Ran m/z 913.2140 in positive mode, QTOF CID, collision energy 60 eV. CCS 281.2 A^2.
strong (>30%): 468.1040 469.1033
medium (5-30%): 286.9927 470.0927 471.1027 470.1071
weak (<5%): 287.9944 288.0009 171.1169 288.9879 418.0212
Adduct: [2M+Na]+
Formula: C21H23N3O4S2
Smiles: c12c3c(sc1nc(SCC(=O)NCCc1ccc(OC)c(OC)c1)[nH]c2=O)CCC3
